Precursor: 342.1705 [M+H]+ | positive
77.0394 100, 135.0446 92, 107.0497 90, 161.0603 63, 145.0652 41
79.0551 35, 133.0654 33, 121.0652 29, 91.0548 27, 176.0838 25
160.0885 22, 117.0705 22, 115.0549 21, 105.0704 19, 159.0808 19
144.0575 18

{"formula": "C20H23NO4", "diagnostic_ions": "91.0548 = benzyl/tropylium; 77.0394 = phenyl", "groups": "amide; phenol; methoxy; benzene ring", "smiles": "COc1cc(CC2CN(C(=O)c3cc(C)ccc3O)C2)cc(OC)c1", "instrument": "Bruker timsTOF Pro 2", "collision_energy": "60 eV", "ccs": "175.1"}
